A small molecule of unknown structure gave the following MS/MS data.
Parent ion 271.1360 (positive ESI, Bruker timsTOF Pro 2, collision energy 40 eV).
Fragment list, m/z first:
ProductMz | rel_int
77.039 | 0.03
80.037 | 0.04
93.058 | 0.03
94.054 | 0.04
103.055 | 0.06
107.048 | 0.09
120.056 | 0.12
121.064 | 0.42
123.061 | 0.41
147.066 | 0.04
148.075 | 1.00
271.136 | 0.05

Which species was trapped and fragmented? [M+H]+. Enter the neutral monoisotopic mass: 270.1281. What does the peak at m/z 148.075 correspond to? C7H8N4+. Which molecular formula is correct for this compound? C15H15FN4. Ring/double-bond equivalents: 10. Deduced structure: Cc1ccc(F)c(CNc2cnc3n[nH]c(C)c3c2)c1. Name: N-[(2-fluoro-5-methylphenyl)methyl]-3-methyl-1H-pyrazolo[3,4-b]pyridin-5-amine.
